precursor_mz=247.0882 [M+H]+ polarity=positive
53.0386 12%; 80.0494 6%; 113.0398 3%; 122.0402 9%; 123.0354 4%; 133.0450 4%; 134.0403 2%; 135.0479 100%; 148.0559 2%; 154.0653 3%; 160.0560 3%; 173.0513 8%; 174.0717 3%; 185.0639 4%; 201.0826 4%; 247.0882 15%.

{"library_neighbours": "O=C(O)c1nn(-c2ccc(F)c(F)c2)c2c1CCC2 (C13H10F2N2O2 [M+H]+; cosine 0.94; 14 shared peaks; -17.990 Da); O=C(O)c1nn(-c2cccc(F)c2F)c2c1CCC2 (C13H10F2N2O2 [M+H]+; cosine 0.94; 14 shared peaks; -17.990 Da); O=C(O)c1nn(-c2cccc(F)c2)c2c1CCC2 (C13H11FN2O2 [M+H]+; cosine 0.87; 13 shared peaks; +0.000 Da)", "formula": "C13H11FN2O2", "precursor_ion": "C13H12FN2O2+", "fragments": "201.0826 C12H10FN2+; 185.0639 C12H8FN+; 173.0513 C10H6FN2+", "smiles": "O=C(O)c1nn(-c2ccccc2F)c2c1CCC2", "instrument": "Orbitrap ID-X", "collision_energy": "60% (normalized)"}
